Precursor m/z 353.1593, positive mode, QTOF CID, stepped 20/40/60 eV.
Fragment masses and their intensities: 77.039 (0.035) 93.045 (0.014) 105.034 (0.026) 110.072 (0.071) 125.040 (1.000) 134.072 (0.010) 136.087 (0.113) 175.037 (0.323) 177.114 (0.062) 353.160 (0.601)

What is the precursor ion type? [M+H]+. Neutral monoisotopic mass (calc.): 352.1511. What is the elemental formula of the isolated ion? C17H20F3N4O+. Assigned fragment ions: 175.037 C8H6F3O+, 136.087 C7H10N3+, 125.040 C7H6FO+, 77.039 C6H5+. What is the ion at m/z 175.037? C8H6F3O+. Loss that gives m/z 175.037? C9H14N4. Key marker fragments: 77.039 = phenyl. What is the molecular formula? C17H19F3N4O. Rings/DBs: 9. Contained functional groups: tertiary amine; aniline nitrogen; benzene ring; piperazine; aryl fluoride. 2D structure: FC(F)Oc1ccc(CN2CCN(c3nccnc3C)CC2)cc1F.
